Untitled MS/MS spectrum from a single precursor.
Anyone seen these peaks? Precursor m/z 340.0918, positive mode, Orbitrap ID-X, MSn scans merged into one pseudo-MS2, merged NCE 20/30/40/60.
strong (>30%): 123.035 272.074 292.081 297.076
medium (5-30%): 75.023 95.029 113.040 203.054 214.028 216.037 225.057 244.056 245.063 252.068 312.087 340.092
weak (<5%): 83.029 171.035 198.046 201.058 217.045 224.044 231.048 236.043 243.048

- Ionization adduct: [M+H]+
- Identify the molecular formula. C13H9F4N7
- Deduced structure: CNc1ncc(-c2nnnn2-c2ccc(F)cc2)c(C(F)(F)F)n1
